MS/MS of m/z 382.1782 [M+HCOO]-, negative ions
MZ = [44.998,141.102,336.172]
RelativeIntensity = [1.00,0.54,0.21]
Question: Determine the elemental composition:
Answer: C17H24FN3O3
Question: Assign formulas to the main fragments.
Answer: 336.172 C17H23FN3O3-
Question: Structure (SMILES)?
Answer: CCOc1ccc(CNC(=O)N2CCCC(C(=O)NC)C2)cc1F
Question: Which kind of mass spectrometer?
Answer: Orbitrap ID-X
Question: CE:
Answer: 20% (normalized)
